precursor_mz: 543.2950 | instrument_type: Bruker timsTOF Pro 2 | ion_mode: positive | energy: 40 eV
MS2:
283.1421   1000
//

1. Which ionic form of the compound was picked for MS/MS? [2M+Na]+
2. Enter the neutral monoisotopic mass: 260.1525
3. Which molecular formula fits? C15H20N2O2
4. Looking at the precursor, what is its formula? C30H40N4NaO4+
5. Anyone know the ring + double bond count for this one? 7
